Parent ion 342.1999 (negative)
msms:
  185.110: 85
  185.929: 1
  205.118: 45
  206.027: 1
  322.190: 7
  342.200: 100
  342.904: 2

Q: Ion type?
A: [M-H]-
Q: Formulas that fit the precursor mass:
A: C17H27F2N3O2 (+0.1 ppm), C12H28ClF2N7 (+2.6 ppm), C15H29N5O2S (+8.7 ppm); 25 CHNOPSFCl formulas within 10 ppm
Q: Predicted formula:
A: C17H27F2N3O2
Q: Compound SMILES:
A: C12CCCCN1C(=O)CC2NC(=O)NC(C)C1CCC(F)(F)CC1
Q: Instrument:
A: Bruker timsTOF Pro 2
Q: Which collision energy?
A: 20 eV
Q: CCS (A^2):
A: 184.7
